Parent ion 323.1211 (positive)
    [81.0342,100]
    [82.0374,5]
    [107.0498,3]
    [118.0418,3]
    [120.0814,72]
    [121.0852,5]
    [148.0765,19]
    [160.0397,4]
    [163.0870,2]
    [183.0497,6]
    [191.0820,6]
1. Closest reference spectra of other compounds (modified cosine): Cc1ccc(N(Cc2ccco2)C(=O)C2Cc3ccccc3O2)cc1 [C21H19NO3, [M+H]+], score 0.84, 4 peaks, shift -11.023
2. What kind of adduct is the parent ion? [M+H]+
3. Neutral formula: C16H16F2N2O3
4. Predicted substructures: amide; benzene ring; furan
5. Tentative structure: CNC(=O)c1ccc(CN(Cc2ccco2)C(=O)C(F)F)cc1
6. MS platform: Bruker timsTOF Pro 2
7. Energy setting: 40 eV
8. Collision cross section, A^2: 176.0
